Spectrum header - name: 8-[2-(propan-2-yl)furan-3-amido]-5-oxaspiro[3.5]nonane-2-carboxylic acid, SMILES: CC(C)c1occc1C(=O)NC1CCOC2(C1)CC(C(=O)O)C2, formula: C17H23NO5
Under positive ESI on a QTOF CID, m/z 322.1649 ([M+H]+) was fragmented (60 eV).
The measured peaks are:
30-100%: 137.0605 / 94.0420 / 91.0549 / 81.0707 / 79.0550 / 77.0393 | 5-30%: 122.0368 / 109.0655
CCS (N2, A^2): 180.0
